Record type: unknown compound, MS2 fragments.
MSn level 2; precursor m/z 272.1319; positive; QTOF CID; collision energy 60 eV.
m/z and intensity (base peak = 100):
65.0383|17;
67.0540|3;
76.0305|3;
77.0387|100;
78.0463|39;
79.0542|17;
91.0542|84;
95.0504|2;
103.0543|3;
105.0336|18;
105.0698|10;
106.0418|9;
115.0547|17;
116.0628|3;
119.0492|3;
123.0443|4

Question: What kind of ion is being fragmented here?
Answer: [M+H]+
Question: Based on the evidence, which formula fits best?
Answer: C13H21NO3S
Question: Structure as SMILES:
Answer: CCOc1ccc(S(=O)(=O)NCC(C)C)cc1C
